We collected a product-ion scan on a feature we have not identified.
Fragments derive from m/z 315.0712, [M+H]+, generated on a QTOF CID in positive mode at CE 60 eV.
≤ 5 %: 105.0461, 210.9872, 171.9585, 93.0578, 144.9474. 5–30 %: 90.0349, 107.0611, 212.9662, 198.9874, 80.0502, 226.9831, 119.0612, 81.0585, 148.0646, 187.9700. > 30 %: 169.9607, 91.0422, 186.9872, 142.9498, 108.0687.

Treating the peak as [M+H]+ leaves a neutral of 315.0712 - 1.0073 = 314.0639 Da.
Allowing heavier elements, C13H19BrN2O2 fits at +3.0 ppm (RDBE 5).
Fragment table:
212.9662 C7H6BrN2O+, loss of C6H14O
186.9872 C6H8BrN2+, loss of C7H12O2
169.9607 C6H5BrN+, loss of C7H15NO2
108.0687 C6H8N2+, loss of C7H12BrO2
107.0611 C6H7N2+, loss of C7H13BrO2
91.0422 C6H5N+, loss of C7H15BrNO2
90.0349 C6H4N+, loss of C7H16BrNO2
Portions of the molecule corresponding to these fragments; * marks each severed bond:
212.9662 *C(=O)Nc1ncc(C)cc1Br
186.9872 *Nc1ncc(C)cc1Br
169.9607 *c1ncc(C)cc1Br
108.0687 *Nc1ncc(C)cc1*
So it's c1(Br)cc(C)cnc1NC(=O)C(OC)C(C)CC, which fits C13H19BrN2O2.
